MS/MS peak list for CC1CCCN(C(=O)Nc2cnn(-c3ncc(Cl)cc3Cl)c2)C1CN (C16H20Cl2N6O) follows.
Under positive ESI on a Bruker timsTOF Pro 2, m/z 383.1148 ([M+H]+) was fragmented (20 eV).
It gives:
112.1125	23
129.1391	100
155.1183	6
229.0047	8
254.9838	20
366.0892	29
383.1154	9
CCS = 197.7
